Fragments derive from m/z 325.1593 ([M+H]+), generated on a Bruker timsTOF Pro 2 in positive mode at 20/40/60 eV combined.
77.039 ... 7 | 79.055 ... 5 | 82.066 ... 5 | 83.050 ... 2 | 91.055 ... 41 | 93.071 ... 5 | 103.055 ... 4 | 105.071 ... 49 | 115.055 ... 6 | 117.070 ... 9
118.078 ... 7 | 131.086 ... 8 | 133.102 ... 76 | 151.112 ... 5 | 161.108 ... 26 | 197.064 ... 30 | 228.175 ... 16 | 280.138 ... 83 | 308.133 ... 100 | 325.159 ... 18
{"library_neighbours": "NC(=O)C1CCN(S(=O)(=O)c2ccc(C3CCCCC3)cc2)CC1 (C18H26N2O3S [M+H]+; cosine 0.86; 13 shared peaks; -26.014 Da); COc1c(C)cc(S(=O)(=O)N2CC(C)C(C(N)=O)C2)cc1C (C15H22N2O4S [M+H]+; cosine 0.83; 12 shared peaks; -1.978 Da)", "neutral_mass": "324.1508", "formula": "C16H24N2O3S", "smiles": "CC1CN(S(=O)(=O)c2ccc(C(C)(C)C)cc2)CC1C(N)=O"}
